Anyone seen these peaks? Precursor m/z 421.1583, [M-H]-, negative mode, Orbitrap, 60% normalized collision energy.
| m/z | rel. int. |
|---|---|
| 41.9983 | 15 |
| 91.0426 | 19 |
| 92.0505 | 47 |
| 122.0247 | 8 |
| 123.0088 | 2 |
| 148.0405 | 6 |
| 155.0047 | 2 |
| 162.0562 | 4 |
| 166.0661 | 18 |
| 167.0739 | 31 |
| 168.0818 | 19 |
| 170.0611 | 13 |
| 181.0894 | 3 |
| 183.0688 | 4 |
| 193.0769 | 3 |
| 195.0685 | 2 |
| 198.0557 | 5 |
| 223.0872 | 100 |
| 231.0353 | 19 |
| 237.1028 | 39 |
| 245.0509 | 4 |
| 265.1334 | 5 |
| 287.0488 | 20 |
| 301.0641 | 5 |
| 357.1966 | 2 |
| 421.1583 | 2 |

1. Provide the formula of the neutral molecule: C24H26N2O3S
2. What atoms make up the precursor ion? C24H25N2O3S-
3. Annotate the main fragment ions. 287.0488 C14H11N2O3S-, 168.0818 C12H10N-, 92.0505 C6H6N-
4. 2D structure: c1cc(C(=O)N(CCCC)Cc2ccccc2)ccc1S(=O)(=O)Nc1ccccc1
